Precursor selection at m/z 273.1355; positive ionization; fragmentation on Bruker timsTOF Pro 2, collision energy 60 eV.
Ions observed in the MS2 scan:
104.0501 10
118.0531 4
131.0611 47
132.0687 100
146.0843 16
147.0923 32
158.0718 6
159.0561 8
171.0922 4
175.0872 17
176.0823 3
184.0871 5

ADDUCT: [M+H]+
NEUTRAL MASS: 272.1273
PRECURSOR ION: C14H17N4O2+
FRAGMENTS: 159.0561 C9H7N2O+, 132.0687 C8H8N2+, 131.0611 C8H7N2+
FORMULA: C14H16N4O2
RDBE: 9
GROUPS: amide, lactam, pyridine, imidazole
NAME: 2-methyl-N-(3-methyl-2-oxopyrrolidin-3-yl)imidazo[1,2-a]pyridine-7-carboxamide
SMILES: Cc1cn2ccc(C(=O)NC3(C)CCNC3=O)cc2n1
